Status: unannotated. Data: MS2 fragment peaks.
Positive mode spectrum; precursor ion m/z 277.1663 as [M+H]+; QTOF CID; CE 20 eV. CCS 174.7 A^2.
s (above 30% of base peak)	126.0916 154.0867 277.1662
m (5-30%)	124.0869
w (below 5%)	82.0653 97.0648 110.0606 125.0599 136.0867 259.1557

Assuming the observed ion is [M+H]+, M is 277.1663 - 1.0073 = 276.1590 Da.
Only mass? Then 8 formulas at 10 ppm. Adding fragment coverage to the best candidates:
C14H20N4O2 +1.4 ppm, 100%
C11H21FN4O3 -2.7 ppm, 99%
C12H25N2O3P -4.5 ppm, 100%
Equal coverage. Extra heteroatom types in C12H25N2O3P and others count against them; C14H20N4O2 stands (+1.4 ppm, RDBE 7).
Annotated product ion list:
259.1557 C14H19N4O+, loss of water (H2O)
154.0867 C8H12NO2+, loss of C6H9N3
126.0916 C7H12NO+, loss of C7H9N3O
125.0599 C7H9O2+, loss of C7H12N4
124.0869 C6H10N3+, loss of C8H11NO2
97.0648 C6H9O+, loss of C8H12N4O
82.0653 C5H8N+, loss of C9H13N3O2
Identified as CCc1ncc(NC(=O)C23CNCC2CCOC3)cn1 (molecular formula C14H20N4O2).
